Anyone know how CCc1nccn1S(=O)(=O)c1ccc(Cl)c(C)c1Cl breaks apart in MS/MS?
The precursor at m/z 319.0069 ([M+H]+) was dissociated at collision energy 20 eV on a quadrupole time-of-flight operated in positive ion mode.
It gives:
>30% at m/z 319.0074 [C12H13Cl2N2O2S+] 222.9389 [C7H5Cl2O2S+].
5-30% at m/z 206.9438 [C7H5Cl2OS+] 186.9829 174.9719 158.9769 [C7H5Cl2+].
<5% at m/z 96.0686 [C5H8N2+].
Collision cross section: 161.8
